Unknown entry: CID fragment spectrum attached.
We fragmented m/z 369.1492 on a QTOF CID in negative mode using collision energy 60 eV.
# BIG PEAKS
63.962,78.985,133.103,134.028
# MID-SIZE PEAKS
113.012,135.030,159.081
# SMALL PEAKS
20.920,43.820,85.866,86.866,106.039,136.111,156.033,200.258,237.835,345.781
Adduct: [M+HCOO]-
Neutral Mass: 324.1508
Precursor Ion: C17H25N2O5S-
Fragments: 133.103 C10H13-; 78.985 CH3O2S-; 63.962 O2S-
Formula: C16H24N2O3S
Rdbe: 6
Groups: sulfone; urea; benzene ring
Smiles: C(Cc1c(C)cc(C)cc1C)NC(=O)N1CCS(=O)(=O)CC1
